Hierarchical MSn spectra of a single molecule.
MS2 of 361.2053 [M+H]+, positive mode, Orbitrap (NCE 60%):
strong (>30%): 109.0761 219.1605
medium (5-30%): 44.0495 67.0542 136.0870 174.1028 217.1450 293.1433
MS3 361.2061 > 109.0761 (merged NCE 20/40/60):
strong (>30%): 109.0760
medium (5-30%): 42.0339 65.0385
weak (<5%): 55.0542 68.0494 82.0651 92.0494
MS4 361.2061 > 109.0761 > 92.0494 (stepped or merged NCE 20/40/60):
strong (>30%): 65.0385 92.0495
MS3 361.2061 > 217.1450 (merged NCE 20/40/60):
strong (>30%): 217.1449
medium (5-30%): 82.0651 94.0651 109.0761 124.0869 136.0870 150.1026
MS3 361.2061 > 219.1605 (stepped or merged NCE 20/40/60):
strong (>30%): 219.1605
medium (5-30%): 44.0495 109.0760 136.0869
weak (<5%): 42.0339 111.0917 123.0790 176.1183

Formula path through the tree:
C19H29N4OS+ -(C13H20N2OS)-> C6H9N2+ -(H3N)-> C6H6N+
C19H29N4OS+ -(C7H12OS)-> C12H17N4+
C19H29N4OS+ -(C7H10OS)-> C12H19N4+
1. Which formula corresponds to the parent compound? C19H28N4OS
2. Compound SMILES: Cc1c(C)ncnc1N1CC2CN(C(=O)CSC3CCCC3)CC2C1
